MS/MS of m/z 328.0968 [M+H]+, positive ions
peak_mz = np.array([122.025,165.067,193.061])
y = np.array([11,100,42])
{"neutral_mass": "327.0889", "formula": "C13H17N3O5S", "precursor_ion": "C13H18N3O5S+", "fragments": "193.061 C9H9N2O3+; 165.067 C8H9N2O2+; 122.025 C6H4NO2+", "rdbe": "7", "smiles": "CC(NC(=O)c1cccnc1O)C(=O)N1CCS(=O)(=O)CC1", "instrument": "Bruker timsTOF Pro 2", "collision_energy": "20 eV", "ccs": "176.1"}
